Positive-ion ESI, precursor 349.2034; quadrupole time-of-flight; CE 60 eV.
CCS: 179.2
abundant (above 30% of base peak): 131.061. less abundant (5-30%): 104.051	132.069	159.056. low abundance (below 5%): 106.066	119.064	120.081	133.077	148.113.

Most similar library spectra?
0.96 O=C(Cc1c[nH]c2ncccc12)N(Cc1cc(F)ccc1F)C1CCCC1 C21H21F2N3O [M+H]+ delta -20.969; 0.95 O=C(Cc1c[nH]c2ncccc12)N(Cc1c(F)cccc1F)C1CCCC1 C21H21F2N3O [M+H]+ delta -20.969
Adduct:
[M+H]+
Exact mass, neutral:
348.1950
Candidate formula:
C21H24N4O
How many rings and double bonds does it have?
12
Structure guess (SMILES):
CCC1CN(c2ccccc2)CCN1C(=O)Cc1c[nH]c2ncccc12
